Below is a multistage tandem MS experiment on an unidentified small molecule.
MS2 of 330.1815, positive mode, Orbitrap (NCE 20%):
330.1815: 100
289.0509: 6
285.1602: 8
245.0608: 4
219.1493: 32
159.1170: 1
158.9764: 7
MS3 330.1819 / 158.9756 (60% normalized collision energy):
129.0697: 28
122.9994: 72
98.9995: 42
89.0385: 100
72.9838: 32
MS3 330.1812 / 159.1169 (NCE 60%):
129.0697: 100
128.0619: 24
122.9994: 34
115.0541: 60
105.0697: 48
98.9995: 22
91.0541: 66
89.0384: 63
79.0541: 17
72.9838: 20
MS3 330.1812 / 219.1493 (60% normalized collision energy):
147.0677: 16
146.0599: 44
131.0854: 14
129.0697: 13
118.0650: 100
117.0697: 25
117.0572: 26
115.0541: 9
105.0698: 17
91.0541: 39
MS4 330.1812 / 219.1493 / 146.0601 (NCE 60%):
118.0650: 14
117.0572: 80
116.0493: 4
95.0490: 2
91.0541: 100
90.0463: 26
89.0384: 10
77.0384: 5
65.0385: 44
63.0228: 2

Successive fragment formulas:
C18H24N3O3+, minus C6H9N3O3 gives C12H15+
C18H24N3O3+, minus C5H5NO2 gives C13H19N2O+, minus C4H11N gives C9H8NO+
Note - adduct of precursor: [M+H]+. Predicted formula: C18H23N3O3. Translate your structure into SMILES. NCCCCCc1cccc2c1CN(C1CCC(=O)NC1=O)C2=O. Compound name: Lenalidomide-C5-NH2.
